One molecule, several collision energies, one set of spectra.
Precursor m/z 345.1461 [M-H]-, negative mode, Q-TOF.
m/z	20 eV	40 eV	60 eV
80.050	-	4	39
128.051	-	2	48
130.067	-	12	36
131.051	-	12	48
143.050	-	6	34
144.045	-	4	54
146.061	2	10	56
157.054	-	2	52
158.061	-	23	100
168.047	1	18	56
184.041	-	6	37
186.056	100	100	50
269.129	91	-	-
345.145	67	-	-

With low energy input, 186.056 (C11H8NO2-) is the prominent product ion; with high energy input, 158.061 (C10H8NO-) is.
Q: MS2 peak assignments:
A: 269.129 C16H17N2O2-, 186.056 C11H8NO2-, 184.041 C11H6NO2-, 168.047 C11H6NO-, 158.061 C10H8NO-, 157.054 C10H7NO-, 146.061 C9H8NO-, 144.045 C9H6NO-
Q: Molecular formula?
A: C18H22N2O5
Q: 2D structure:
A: COCC1(C(=O)O)CCCN1C(=O)CN1C(=O)CCc2ccccc21
